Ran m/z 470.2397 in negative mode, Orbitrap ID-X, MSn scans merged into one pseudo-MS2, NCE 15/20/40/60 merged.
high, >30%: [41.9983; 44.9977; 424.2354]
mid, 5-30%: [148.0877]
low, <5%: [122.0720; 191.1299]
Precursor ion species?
[M+HCOO]-
Give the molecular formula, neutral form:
C23H31N5O3
For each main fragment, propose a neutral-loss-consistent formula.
424.2354 C23H30N5O3-; 191.1299 C10H15N4-; 148.0877 C8H10N3-; 41.9983 CNO-
Which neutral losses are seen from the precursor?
CH2O2 (formic acid from the adduct) to 424.2354
Note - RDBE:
11
SMILES:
COc1ccccc1CC(C)CC(=O)N1CCN(c2nnc(C)c(C)c2C(N)=O)CC1
